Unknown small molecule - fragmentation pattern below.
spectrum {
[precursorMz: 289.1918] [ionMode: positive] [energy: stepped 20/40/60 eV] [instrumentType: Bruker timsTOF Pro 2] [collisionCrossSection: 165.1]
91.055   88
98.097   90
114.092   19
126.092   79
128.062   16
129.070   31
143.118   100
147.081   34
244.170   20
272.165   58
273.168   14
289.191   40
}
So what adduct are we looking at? [M+H]+. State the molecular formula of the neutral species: C17H24N2O2. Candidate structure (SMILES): CC1CCC(C(N)=O)CN1C(=O)CCCc1ccccc1.
